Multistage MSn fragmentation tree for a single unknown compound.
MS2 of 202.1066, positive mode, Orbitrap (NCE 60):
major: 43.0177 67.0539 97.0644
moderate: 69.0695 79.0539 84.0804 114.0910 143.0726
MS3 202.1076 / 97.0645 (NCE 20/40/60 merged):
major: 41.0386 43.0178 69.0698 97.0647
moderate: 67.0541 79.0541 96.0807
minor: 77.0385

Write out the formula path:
C9H16NO4+, minus C3H7NO3 gives C6H9O+
- Give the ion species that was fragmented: [M+H]+
- Formula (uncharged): C9H15NO4
- SMILES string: CC(=O)NC(C(=O)O)C1CCOCC1
